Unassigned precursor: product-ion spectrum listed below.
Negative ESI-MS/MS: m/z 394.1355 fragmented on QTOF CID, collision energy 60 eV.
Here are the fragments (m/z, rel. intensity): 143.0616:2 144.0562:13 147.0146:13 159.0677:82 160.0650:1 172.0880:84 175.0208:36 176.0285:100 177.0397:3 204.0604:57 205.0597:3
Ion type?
[M-H]-
Empirical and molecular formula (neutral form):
C20H21N5O2S
2D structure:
c1ccc(-c2nnc(SCC(=O)NC(=O)NCc3ccccc3)n2CC)cc1
Identified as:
1-benzyl-3-{2-[(4-ethyl-5-phenyl-4H-1,2,4-triazol-3-yl)sulfanyl]acetyl}urea
